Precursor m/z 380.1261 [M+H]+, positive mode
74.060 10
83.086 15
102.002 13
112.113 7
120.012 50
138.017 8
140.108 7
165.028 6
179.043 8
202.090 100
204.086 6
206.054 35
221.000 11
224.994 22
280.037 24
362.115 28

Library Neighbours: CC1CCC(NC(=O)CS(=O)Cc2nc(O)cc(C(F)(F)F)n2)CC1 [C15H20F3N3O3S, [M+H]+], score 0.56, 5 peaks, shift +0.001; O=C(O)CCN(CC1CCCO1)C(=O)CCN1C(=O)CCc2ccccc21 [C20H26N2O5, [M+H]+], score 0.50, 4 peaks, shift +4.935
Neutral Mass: 379.1177
Candidate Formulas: C14H19F2N3O7 (-0.7 ppm), C12H22ClN7O3S (-1.4 ppm), C20H26ClNS2 (-1.8 ppm), C15H20F3N3O3S (+2.8 ppm), C15H17F4N3O4 (+8.7 ppm); 121 CHNOPSFCl formulas within 10 ppm
Formula: C15H20F3N3O3S
Neutral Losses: H2O (water) to 362.115
Groups: amide, pyrimidine, trifluoromethyl
Smiles: CN(C(=O)CS(=O)Cc1nc(O)cc(C(F)(F)F)n1)C1CCCCC1
Instrument: Bruker timsTOF Pro 2
Collision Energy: 20/40/60 eV combined
Ccs: 179.6
